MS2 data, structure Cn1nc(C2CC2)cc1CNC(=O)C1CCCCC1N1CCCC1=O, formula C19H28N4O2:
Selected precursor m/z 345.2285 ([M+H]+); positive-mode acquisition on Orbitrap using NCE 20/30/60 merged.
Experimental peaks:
194.1176; 100 = C11H16NO2+
109.0645; 80 = C7H9O+
81.0696; 49 = C6H9+
135.0914; 23 = C8H11N2+
86.0597; 12 = C4H8NO+
79.0539; 7 = C6H7+
94.0648; 6 = C6H8N+
345.2279; 6 = C19H29N4O2+
67.0539; 3 = C5H7+
171.1495; 3
121.0281; 3 = C7H5O2+
291.1713; 2
